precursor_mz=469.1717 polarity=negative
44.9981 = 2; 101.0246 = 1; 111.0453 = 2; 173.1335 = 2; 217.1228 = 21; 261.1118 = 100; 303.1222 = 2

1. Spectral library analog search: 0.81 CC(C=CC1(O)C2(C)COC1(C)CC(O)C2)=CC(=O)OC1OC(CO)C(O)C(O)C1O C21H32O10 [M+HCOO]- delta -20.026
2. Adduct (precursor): [M+HCOO]-
3. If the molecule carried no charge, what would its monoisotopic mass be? 424.1733
4. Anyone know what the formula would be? C21H28O9
5. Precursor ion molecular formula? C22H29O11-
6. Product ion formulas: 217.1228 C14H17O2-
7. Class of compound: Prenol lipids / Terpene lactones
8. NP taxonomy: Terpenoids; Sesquiterpenoids
9. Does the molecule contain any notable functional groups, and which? ester; lactone; alcohol; glycoside
10. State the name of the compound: Ainsliaside B
11. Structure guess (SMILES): C=C1C(=O)OC2C=C(C)CCC=C(C(=O)OC3OC(CO)C(O)C(O)C3O)CCC12
12. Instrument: Orbitrap ID-X
13. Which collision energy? NCE 20%
